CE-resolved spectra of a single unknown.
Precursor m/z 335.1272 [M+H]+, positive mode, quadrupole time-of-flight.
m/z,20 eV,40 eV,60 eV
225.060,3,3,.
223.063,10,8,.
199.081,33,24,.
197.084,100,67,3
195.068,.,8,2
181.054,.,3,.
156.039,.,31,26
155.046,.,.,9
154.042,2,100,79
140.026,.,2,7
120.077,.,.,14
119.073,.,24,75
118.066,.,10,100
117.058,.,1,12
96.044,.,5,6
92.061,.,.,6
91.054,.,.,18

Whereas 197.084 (C10H14ClN2+) is the most intense fragment under gentle conditions, 118.066 (C8H8N+) prevails under harsh ones.
- Fragmentation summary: 197.084 C10H14ClN2+, 154.042 C8H9ClN+, 119.073 C8H9N+, 118.066 C8H8N+, 117.058 C8H7N+
- State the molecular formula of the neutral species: C16H19ClN4O2
- Tentative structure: C1CN(c2ccccc2Cl)CCN1C(=O)NCc1cc(C)no1
